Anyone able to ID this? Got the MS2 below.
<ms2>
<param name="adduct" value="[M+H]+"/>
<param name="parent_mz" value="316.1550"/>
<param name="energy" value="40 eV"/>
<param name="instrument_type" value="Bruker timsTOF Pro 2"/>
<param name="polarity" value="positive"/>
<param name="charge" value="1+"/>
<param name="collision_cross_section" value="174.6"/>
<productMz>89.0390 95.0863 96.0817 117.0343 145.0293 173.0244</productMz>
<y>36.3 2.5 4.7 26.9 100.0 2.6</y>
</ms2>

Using [M+H]+, the arithmetic 316.1550 - 1.0073 gives 315.1477 Da for M.
35 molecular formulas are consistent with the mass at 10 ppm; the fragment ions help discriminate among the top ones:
C11H21N7O2S -0.1 ppm, 100%
C13H24F3NO2S -0.8 ppm, 79%
C15H22FNO5 -1.5 ppm, 100%
C18H21NO4 +2.1 ppm, 100%
C11H18FN7O3 +7.0 ppm, 99%
Tie-break: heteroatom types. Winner C18H21NO4 (+2.1 ppm, RDBE 9); runner-up C11H21N7O2S needs more element kinds.
Formulas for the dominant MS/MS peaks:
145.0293 C9H5O2+, loss of C9H17NO2
117.0343 C8H5O+, loss of C10H17NO3
96.0817 C6H10N+, loss of C12H12O4
Each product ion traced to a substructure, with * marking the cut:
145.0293 *c1cc2ccccc2c(=O)o1
All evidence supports C18H21NO4 with the connectivity COC1CCN(C(=O)c2cc3ccccc3c(=O)o2)CC1(C)C.
Stereochemistry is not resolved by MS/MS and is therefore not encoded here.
